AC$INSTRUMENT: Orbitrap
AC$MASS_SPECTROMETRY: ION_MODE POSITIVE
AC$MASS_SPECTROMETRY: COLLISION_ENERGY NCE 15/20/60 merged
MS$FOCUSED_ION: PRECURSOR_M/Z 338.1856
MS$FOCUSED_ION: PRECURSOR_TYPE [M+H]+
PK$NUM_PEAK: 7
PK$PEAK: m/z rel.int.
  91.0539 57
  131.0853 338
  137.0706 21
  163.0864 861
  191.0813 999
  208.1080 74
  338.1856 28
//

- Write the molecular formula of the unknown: C20H23N3O2
- Major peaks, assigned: 191.0813 C10H11N2O2+, 163.0864 C9H11N2O+, 131.0853 C10H11+
- List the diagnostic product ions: 91.0539 = benzyl/tropylium
- Functional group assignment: amide; benzene ring
- Structure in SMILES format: CC(C(=O)NC1CCCc2ccccc21)n1nc2c(cc1=O)CCC2
